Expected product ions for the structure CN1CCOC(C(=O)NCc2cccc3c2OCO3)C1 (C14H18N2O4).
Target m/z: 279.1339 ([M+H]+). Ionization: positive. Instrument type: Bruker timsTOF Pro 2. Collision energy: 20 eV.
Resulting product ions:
Intense (over 30%)	135.045 [C8H7O2+] / 279.134 [C14H19N2O4+]
Moderate (5 to 30%)	100.076 [C5H10NO+] / 143.083 [C6H11N2O2+]
Ion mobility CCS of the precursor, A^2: 170.4
